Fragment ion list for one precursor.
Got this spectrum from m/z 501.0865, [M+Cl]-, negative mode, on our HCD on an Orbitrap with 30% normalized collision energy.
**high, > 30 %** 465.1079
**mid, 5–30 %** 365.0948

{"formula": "C22H21F3N2O4S", "class": "Benzenoids > Benzene and substituted derivatives > Anilides", "smiles": "Cc1c(C(=O)Nc2ccc(S(C)(=O)=O)cc2)cn(CCO)c1-c1ccccc1C(F)(F)F", "name": "Esaxerenone"}
